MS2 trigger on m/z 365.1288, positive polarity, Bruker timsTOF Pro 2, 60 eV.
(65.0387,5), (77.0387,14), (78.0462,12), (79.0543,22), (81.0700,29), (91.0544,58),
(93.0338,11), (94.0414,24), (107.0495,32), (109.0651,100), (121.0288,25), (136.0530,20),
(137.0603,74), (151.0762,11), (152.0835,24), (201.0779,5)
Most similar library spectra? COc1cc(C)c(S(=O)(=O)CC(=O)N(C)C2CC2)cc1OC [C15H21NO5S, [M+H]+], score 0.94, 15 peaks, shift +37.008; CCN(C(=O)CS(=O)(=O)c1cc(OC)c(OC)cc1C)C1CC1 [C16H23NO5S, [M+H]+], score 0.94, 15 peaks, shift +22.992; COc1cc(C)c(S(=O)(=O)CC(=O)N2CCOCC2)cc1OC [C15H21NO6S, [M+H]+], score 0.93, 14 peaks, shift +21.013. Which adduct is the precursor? [M+H]+. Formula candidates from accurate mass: C13H18F6N2O3 (-1.8 ppm), C16H20N4O4S (+2.7 ppm), C12H20N4O9 (-4.1 ppm); 113 CHNOPSFCl formulas within 10 ppm. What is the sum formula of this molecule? C16H20N4O4S. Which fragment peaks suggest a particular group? 77.0387 = phenyl. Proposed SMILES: c1(OC)cc(S(=O)(=O)Nc2nn(C(C)C)cc2C#N)c(C)cc1OC.
